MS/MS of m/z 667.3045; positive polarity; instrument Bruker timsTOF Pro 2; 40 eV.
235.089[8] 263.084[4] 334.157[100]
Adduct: [2M+H]+
Formula: C17H20FN3O3
Precursor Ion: C34H41F2N6O6+
